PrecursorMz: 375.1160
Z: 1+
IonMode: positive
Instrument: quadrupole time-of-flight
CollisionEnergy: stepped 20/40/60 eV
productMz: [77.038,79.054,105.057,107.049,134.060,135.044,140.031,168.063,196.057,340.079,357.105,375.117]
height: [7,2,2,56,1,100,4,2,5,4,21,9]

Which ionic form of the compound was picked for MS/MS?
[M+H]+
Molecular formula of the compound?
C19H16F2N2O4
Which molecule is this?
4-({[1-(3,4-difluorophenyl)-2-oxopyrrolidin-3-yl]formamido}methyl)benzoic acid
Any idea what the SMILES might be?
O=C(O)c1ccc(CNC(=O)C2CCN(c3ccc(F)c(F)c3)C2=O)cc1
